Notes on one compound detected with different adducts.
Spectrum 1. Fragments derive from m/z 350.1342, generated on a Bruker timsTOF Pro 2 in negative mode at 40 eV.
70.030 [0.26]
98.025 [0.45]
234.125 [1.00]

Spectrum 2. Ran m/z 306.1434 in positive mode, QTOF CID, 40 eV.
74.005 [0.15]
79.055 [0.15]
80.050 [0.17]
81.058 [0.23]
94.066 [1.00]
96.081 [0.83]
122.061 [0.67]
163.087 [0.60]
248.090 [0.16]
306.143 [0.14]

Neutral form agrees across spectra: 305.1360 from 350.1342 as [M+HCOO]-, 305.1361 from 306.1434 as [M+H]+.
1. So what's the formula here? C13H18F3N3O2
2. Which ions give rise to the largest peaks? from the [M+H]+ precursor, 163.087 C9H11N2O+
3. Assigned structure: N(CC(C)(O)C(F)(F)F)C(=O)c1cnc(C)nc1C(C)C
